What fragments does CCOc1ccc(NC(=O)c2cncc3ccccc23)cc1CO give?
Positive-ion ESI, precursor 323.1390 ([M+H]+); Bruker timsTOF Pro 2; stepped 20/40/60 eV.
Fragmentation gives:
128.050 34 C9H6N+
129.058 23 C9H7N+
156.045 26 C10H6NO+
261.103 3 C17H13N2O+
278.116 2
305.130 100 C19H17N2O2+
323.140 6 C19H19N2O3+
